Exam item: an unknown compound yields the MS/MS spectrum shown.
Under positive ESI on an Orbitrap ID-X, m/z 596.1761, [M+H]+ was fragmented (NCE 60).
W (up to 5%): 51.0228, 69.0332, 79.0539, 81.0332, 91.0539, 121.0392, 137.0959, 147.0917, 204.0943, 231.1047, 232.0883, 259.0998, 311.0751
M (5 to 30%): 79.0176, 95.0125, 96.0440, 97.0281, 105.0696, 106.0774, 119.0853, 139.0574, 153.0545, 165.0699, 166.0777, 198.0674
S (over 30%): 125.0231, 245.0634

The [M+H]+ assignment implies a neutral mass of 596.1761 - 1.0073 = 595.1688 Da.
Got 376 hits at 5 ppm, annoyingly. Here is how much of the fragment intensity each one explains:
C23H30Cl2F3N7O4 0.0 ppm, 100%
C24H27F6N5O4S 0.0 ppm, 100%
C20H27F2N7O12 +0.4 ppm, 100%
C31H33NO7S2 -1.7 ppm, 98%
Coverage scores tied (C31H33NO7S2, C20H27F2N7O12); formula set to C31H33NO7S2 (-1.7 ppm, RDBE 16).
My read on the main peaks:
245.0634 C14H13O2S+, loss of C17H21NO5S
166.0777 C13H10+, loss of C18H24NO7S2
153.0545 C8H9O3+, loss of C23H25NO4S2
125.0231 C6H5O3+, loss of C25H29NO4S2
97.0281 C5H5O2+, loss of C26H29NO5S2
95.0125 C5H3O2+, loss of C26H31NO5S2
79.0176 C5H3O+, loss of C26H31NO6S2
Suggested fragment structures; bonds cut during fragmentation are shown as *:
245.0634 *Cc1ccc(-c2cccc(S(C)(=O)=O)c2)cc1
166.0777 *Cc1ccc(-c2cccc(*)c2)cc1
153.0545 *Cc1ccc(C(=O)OCC)o1
97.0281 *C(=O)c1ccc(*)o1
Hence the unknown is CCOC(=O)c1ccc(CN(Cc2ccc(-c3cccc(S(C)(=O)=O)c3)cc2)S(=O)(=O)c2c(C)cc(C)cc2C)o1, corresponding to C31H33NO7S2.
